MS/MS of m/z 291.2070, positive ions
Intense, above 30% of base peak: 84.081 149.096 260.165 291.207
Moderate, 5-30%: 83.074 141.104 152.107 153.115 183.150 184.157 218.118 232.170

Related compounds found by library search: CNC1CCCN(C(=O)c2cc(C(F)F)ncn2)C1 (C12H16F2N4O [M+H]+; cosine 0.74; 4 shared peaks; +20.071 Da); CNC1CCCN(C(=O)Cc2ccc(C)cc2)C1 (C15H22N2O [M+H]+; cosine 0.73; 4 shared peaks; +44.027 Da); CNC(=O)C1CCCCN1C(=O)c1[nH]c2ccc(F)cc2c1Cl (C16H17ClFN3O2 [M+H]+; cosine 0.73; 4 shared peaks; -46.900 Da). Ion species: [M+H]+. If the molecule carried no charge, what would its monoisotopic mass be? 290.1994. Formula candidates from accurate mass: C17H26N2O2 (+1.0 ppm), C10H26N8S (-1.3 ppm), C16H31ClO2 (-5.3 ppm), C10H23FN8O (+6.3 ppm), C15H25F3N2 (+9.4 ppm); 8 CHNOPSFCl formulas within 10 ppm. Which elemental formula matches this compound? C17H26N2O2. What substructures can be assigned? amide, secondary amine, benzene ring, piperidine. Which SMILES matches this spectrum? CCC(Oc1ccccc1C)C(=O)N1CCCC(NC)C1. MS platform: Bruker timsTOF Pro 2. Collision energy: 20 eV. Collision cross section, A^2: 165.9.
